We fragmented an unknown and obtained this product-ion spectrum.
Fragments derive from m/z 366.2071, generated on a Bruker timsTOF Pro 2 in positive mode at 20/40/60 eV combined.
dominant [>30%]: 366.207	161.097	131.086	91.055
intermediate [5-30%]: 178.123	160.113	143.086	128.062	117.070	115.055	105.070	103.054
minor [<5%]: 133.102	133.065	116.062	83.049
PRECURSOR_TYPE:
[M+H]+
Which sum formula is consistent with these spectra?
C23H27NO3
Give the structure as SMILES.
CC1CN(C(=O)C2(c3ccccc3)CCOCC2)CC(c2ccccc2)O1
